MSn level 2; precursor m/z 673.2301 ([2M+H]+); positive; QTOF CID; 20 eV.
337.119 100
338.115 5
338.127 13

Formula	C19H16N2O4
